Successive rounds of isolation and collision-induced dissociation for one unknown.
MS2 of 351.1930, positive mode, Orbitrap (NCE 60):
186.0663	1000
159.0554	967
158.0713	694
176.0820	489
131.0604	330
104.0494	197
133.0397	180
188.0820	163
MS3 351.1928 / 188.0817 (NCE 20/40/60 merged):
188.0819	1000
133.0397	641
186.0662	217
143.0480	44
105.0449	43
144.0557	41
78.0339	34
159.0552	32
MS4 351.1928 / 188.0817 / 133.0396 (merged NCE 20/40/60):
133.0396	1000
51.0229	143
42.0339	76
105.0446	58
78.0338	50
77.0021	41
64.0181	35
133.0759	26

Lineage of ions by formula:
C19H23N6O+, minus C9H13N3 gives C10H10N3O+, minus C3H5N gives C7H5N2O+
By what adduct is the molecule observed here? [M+H]+. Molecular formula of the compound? C19H22N6O. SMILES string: Cn1cc(-c2ncccc2C(=O)N2CCC(c3ccnn3C)CC2)cn1.
